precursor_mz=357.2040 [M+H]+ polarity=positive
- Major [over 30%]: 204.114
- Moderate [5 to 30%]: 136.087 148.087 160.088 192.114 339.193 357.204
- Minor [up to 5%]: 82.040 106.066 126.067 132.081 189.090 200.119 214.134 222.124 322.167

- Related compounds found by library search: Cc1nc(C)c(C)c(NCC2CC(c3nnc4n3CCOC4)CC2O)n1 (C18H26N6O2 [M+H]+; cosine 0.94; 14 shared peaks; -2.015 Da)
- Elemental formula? C18H24N6O2
- Can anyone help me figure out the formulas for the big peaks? 339.193 C18H23N6O+; 222.124 C11H16N3O2+; 204.114 C11H14N3O+; 192.114 C10H14N3O+; 160.088 C9H10N3+; 148.087 C8H10N3+; 136.087 C7H10N3+; 126.067 C5H8N3O+
- Substructure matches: alcohol, pyrimidine
- Resolved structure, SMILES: OC1CC(c2nnc3n2CCOC3)CC1CNc1ncnc2c1CCC2
- Which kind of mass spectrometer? Bruker timsTOF Pro 2
- Which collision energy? 40 eV
- Collision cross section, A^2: 186.2
